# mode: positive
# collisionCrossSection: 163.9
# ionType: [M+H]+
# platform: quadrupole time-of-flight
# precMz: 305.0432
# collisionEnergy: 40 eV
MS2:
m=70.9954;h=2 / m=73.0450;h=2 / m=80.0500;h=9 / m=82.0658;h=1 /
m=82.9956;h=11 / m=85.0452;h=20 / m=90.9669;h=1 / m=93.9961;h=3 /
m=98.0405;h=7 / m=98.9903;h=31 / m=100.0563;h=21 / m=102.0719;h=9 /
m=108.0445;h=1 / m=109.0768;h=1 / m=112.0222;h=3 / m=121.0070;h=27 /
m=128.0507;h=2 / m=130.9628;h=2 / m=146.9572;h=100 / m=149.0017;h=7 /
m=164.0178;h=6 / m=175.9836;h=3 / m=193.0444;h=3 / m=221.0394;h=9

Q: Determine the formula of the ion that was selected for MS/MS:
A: C11H14FN2O3S2+
Q: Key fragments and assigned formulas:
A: 221.0394 C7H10FN2O3S+, 146.9572 C4H3O2S2+, 102.0719 C5H9FN+, 100.0563 C5H7FN+, 98.0405 C5H5FN+, 85.0452 C5H6F+, 82.9956 C4H3S+, 80.0500 C5H6N+
Q: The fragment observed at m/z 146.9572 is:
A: C4H3O2S2+
Q: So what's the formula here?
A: C11H13FN2O3S2
Q: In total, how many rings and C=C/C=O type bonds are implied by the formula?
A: 6
Q: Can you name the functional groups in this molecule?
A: amide; sulfonamide; thiophene
Q: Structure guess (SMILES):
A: O=C(CNS(=O)(=O)c1cccs1)N1CCC=C(F)C1
